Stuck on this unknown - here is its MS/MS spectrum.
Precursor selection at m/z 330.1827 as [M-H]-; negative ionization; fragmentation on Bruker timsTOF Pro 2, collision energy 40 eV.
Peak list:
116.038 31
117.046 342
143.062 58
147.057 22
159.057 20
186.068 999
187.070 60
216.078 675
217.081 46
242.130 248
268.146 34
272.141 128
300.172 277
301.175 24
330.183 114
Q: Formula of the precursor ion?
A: C18H24N3O3-
Q: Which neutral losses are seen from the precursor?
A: CH2O (formaldehyde) to 300.172, C4H8O2 (C4H8O2) to 242.130
Q: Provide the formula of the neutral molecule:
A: C18H25N3O3
Q: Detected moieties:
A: amide, alcohol, methoxy, benzene ring, imidazole
Q: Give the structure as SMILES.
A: CCC1(CC)C(NC(=O)c2ccc3[nH]c(CO)nc3c2)CC1OC
